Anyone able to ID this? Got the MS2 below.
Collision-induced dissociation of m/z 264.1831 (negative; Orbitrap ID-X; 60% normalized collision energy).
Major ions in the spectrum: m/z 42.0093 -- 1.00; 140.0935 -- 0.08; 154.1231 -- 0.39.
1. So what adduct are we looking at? [M-H]-
2. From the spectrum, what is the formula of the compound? C13H23N5O
3. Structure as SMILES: CC(CN(C)C(=O)C1CCCC1(C)C)c1nn[nH]n1
